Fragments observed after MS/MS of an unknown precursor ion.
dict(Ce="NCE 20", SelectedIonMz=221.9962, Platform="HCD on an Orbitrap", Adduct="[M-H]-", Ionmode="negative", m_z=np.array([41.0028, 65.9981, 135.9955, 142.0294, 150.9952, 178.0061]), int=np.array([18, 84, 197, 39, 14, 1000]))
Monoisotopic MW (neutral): 223.0036
Precursor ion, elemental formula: C10H5ClNO3-
Determine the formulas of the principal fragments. 178.0061 C9H5ClNO-; 142.0294 C9H4NO-; 65.9981 C3NO-
Identify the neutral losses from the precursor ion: CO2 (carbon dioxide) to 178.0061
What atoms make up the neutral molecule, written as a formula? C10H6ClNO3
What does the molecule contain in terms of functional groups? carboxylic acid, benzene ring, aryl chloride
SMILES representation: O=C(O)c1cnoc1-c1ccc(Cl)cc1
